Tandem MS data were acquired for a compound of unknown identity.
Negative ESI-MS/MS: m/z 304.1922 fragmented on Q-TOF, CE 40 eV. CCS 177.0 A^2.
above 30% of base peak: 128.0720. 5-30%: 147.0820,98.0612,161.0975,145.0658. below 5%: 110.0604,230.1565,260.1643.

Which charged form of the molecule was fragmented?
[M-H]-
Formula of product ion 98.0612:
C5H8NO-
Which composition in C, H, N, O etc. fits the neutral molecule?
C18H27NO3
From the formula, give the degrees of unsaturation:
6
Report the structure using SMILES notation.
CC(O)C(C)(CNC(=O)C1CCOCC1)Cc1ccccc1
Any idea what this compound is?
N-(2-benzyl-3-hydroxy-2-methylbutyl)oxane-4-carboxamide
